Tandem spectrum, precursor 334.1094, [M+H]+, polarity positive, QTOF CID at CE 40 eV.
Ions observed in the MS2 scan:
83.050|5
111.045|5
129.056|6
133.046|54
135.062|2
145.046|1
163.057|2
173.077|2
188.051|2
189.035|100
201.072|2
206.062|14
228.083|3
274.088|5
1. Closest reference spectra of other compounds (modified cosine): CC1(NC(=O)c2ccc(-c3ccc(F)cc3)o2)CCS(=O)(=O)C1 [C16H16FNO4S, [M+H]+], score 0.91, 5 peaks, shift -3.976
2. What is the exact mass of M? 333.1013
3. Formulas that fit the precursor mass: C13H12F5N5 (+2.5 ppm), C11H24ClNO6S (+2.5 ppm), C17H16FNO5 (+2.6 ppm); 67 CHNOPSFCl formulas within 10 ppm
4. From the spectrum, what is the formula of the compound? C17H16FNO5
5. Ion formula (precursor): C17H17FNO5+
6. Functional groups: carboxylic acid, amide, benzene ring, furan, aryl fluoride
7. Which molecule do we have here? 2-{3-[5-(4-fluorophenyl)furan-2-amido]oxolan-3-yl}acetic acid
8. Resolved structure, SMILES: c1(C(=O)NC2(CC(=O)O)CCOC2)ccc(-c2ccc(F)cc2)o1
